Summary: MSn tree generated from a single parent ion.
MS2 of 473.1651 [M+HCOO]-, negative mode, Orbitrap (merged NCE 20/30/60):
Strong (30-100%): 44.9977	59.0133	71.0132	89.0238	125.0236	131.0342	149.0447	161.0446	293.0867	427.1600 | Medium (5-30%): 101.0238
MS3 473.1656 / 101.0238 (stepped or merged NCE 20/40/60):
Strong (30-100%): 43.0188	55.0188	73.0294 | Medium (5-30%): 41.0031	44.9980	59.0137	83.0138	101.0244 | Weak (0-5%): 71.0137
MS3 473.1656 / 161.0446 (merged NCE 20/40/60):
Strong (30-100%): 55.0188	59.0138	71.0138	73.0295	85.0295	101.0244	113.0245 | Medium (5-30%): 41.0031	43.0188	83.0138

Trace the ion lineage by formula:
C21H29O12-, minus C17H24O9 gives C4H5O3-
C21H29O12-, minus C15H20O7 gives C6H9O5-
MolecularFormula: C20H28O10
Predicted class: Fatty Acyls / Fatty acyl glycosides
Tentative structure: OCC1OC(OCC2OC(OCC=Cc3ccccc3)C(O)C(O)C2O)C(O)C1O
Structure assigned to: Rosarin
Where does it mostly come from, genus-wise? Rhodiola
